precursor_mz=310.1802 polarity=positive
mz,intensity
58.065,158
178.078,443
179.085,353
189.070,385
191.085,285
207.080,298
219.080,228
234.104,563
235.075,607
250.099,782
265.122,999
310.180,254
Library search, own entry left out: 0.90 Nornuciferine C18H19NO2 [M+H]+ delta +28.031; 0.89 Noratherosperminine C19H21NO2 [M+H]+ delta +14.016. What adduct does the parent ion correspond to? [M+H]+. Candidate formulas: C20H23NO2 (+0.1 ppm), C10H21F2N7O2 (+1.4 ppm), C13H23N7S (-2.1 ppm), C14H29Cl2N3 (-3.0 ppm), C15H23F4NO (+4.4 ppm); 11 CHNOPSFCl formulas within 5 ppm. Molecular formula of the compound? C20H23NO2. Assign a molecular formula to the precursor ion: C20H24NO2+. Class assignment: Alkaloids and derivatives > 6,6a-secoaporphines. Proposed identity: Atherosperminine. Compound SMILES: COc1cc(CCN(C)C)c2ccc3ccccc3c2c1OC. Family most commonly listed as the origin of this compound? Annonaceae. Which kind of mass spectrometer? Orbitrap ID-X, MSn scans merged into one pseudo-MS2. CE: merged NCE 20/30/40/60.
